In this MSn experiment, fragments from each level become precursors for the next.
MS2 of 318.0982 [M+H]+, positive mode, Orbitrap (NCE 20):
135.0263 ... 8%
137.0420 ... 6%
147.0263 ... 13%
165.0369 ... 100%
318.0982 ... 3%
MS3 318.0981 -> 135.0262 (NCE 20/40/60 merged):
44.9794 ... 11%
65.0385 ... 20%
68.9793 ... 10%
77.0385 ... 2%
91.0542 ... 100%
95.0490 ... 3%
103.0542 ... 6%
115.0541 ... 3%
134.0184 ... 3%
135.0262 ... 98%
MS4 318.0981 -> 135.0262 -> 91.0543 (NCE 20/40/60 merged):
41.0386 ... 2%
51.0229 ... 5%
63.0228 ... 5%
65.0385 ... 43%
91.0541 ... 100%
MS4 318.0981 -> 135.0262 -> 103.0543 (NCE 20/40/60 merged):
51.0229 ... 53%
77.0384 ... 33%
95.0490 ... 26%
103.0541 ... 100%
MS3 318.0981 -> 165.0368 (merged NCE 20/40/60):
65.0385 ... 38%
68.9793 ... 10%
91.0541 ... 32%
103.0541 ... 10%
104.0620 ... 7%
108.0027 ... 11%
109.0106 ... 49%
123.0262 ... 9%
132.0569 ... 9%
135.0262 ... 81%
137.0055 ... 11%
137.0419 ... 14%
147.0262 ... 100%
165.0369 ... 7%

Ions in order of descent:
C17H20NOS2+ -(C9H13NOS)-> C8H7S+ -(CS)-> C7H7+
C17H20NOS2+ -(C9H13NOS)-> C8H7S+ -(S)-> C8H7+
C17H20NOS2+ -(C8H11NS)-> C9H9OS+
Formula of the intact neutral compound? C17H19NOS2. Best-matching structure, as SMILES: CCSc1ccccc1C(=O)NCC1(c2ccsc2)CC1.
